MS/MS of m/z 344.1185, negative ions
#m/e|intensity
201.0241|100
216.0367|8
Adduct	[M-H]-
Neutral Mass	345.1259
Candidate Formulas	C16H19N5O2S (-0.5 ppm), C14H13F2N9 (-1.2 ppm), C21H16FN3O (-5.7 ppm), C12H21F2NO8 (+6.5 ppm), C10H19ClF3N7O (-9.8 ppm); 64 CHNOPSFCl formulas within 10 ppm
Formula	C16H19N5O2S
Fragments	216.0367 C9H6N5S-, 201.0241 C9H5N4S-
Smiles	OCCC1(CNc2ccc3nnc(-c4ccsc4)n3n2)CCOC1
Instrument	Bruker timsTOF Pro 2
Collision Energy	60 eV
Ccs	190.6
